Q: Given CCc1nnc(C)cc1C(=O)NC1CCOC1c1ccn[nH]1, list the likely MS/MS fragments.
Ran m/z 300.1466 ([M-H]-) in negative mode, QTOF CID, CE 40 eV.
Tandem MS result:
- +++ >30%: 121.0771 [C7H9N2-] / 148.0517 [C7H6N3O-] / 270.1355 [C14H16N5O-]
- ++ 5-30%: 105.0454 [C6H5N2-] / 132.0568 [C7H6N3-] / 188.0828 [C10H10N3O-] / 229.1100 / 252.1254 [C14H14N5-]
